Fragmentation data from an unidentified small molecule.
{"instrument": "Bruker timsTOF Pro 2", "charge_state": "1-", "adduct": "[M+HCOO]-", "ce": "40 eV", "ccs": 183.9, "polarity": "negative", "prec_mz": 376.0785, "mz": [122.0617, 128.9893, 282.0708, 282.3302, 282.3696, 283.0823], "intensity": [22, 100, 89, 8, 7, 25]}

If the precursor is [M+HCOO]-, then M = 376.0785 - 44.9982 = 331.0803 Da.
Taking C15H19ClFNO2S from the 76 candidates at 10 ppm (-1.8 ppm error, RDBE 6).
The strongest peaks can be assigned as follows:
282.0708 C14H14ClFNO2-, loss of C2H6O2S
128.9893 C6H3ClF-, loss of C10H17NO4S
122.0617 C7H8NO-, loss of C9H12ClFO3S
Substructures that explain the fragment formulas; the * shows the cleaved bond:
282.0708 *C(C)CC(=O)NC1CCOC1c1ccc(Cl)c(F)c1
128.9893 *c1ccc(Cl)c(F)c1
Structure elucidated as CSC(C)CC(=O)NC1CCOC1c1ccc(Cl)c(F)c1; its formula is C15H19ClFNO2S.
